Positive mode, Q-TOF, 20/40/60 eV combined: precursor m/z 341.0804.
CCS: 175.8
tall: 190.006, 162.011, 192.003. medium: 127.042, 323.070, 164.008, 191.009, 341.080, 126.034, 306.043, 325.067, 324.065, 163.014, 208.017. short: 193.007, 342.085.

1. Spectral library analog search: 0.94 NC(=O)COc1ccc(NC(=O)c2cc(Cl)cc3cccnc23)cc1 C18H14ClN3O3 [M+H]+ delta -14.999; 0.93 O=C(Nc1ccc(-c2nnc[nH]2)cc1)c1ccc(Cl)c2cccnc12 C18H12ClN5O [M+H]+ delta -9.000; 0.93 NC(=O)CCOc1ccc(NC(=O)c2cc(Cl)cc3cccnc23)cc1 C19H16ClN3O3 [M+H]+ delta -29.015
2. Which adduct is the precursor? [M+H]+
3. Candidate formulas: C14H16N2O6S (+0.6 ppm), C17H13ClN4O2 (+1.2 ppm), C13H14FN4O4P (-1.6 ppm), C12H18F6S2 (-6.7 ppm), C11H18Cl2N4O4 (+7.7 ppm); 115 CHNOPSFCl formulas within 10 ppm
4. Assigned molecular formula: C17H13ClN4O2
5. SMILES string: NC(=O)Nc1cccc(NC(=O)c2cc(Cl)cc3cccnc23)c1
6. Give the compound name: N-[3-(carbamoylamino)phenyl]-6-chloroquinoline-8-carboxamide
